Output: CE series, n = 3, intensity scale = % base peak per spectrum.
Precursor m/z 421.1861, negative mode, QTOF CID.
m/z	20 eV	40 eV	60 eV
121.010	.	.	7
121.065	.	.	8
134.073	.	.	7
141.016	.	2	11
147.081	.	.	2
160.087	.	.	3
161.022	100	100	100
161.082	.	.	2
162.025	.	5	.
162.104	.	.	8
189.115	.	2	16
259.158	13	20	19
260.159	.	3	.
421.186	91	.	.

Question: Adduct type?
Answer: [M-H]-
Question: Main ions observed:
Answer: 161.022 C7H4F3O-, 141.016 C7H3F2O-
Question: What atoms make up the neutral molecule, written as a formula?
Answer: C21H25F3N4O2
Question: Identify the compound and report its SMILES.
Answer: FC(F)(F)c1ccc(OC(C)(C)C(=O)N2CCCC(c3n[nH]c(C4CC4)n3)C2)cc1
Question: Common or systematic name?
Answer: 1-[3-(5-cyclopropyl-1H-1,2,4-triazol-3-yl)piperidin-1-yl]-2-methyl-2-[4-(trifluoromethyl)phenoxy]propan-1-one
